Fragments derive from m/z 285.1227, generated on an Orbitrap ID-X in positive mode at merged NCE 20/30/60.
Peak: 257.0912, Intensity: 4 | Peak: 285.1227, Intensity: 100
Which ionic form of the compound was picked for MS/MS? [M+Na]+. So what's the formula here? C12H23O4P. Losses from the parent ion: C2H4 (ethylene) to 257.0912. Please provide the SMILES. CCOP(=O)(CC(=O)C1CCCCC1)OCC.
